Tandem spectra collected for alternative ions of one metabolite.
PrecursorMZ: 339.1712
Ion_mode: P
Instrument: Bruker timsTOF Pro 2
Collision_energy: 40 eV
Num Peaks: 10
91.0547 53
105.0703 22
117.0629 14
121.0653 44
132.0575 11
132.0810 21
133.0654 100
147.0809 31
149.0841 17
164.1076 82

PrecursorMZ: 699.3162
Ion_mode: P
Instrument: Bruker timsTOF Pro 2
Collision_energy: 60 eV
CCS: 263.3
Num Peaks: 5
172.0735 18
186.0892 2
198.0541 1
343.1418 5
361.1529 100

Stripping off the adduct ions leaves 338.1639 from 339.1712 as [M+H]+, 338.1635 from 699.3162 as [2M+Na]+.
formula	C20H22N2O3
fragments	from the [M+H]+ precursor, 164.1076 C10H14NO+, 147.0809 C10H11O+, 133.0654 C9H9O+, 121.0653 C8H9O+, 91.0547 C7H7+
smiles	COc1ccccc1C1CC1NC(=O)NC1c2ccccc2CC1O
